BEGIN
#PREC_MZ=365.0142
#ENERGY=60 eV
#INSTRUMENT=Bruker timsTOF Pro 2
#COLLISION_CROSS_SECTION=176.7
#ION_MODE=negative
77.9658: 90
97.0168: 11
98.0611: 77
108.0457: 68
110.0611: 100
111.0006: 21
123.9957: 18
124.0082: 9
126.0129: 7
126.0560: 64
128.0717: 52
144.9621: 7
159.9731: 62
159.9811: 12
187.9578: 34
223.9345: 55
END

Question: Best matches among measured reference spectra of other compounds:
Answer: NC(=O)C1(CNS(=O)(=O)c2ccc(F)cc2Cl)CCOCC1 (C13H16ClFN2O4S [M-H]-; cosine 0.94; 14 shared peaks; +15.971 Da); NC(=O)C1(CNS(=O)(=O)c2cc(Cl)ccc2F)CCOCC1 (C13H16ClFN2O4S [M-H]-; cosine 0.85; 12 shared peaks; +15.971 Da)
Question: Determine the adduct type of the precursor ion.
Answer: [M-H]-
Question: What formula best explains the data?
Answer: C13H16Cl2N2O4S
Question: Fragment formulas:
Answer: 223.9345 C6H4Cl2NO2S-, 187.9578 C6H3ClNO2S-, 128.0717 C6H10NO2-, 126.0560 C6H8NO2-, 110.0611 C6H8NO-, 108.0457 C6H6NO-, 98.0611 C5H8NO-, 77.9658 NO2S-
Question: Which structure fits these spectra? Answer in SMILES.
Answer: NC(=O)C1(CNS(=O)(=O)c2ccc(Cl)cc2Cl)CCOCC1
